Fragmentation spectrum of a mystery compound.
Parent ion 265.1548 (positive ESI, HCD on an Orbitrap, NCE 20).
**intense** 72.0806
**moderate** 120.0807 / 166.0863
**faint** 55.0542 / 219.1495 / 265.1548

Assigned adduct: [M+H]+. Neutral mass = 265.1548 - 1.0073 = 264.1475 Da.
Formula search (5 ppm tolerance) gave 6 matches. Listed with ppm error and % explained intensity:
C14H20N2O3 +0.5 ppm, 100%
C7H20N8OS -2.1 ppm, 94%
C9H21ClN6O +3.7 ppm, 94%
C11H21FN2O4 -3.8 ppm, 79%
C8H21N6O2P +4.4 ppm, 94%
The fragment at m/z 120.0807 argues against C7H20N8OS, since only C14H20N2O3 gives a fit, namely C8H10N+.
Assigned: C14H20N2O3; ppm error +0.5; rings + double bonds 6.
Assigned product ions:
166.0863 C9H12NO2+, loss of C5H9NO
120.0807 C8H10N+, loss of C6H11NO3; phenylalanine immonium
72.0806 C4H10N+, loss of C10H11NO3; valine immonium
Record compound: H-val-phe-oh [C14H20N2O3] CC(C)C(N)C(=O)NC(Cc1ccccc1)C(=O)O
Isomers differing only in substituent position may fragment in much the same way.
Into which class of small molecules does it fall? Organic acids and derivatives > Carboxylic acids and derivatives > Amino acids, peptides, and analogues
